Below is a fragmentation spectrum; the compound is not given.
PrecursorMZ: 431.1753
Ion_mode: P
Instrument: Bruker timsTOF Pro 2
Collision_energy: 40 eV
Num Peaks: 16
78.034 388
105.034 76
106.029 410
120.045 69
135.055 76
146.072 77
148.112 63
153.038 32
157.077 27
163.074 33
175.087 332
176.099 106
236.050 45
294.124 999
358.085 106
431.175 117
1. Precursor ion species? [M+H]+
2. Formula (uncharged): C21H26N4O4S
3. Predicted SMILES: CCN(CC)C(=O)c1ccc(S(=O)(=O)NC2CCN(C(=O)c3ccccn3)C2)cc1
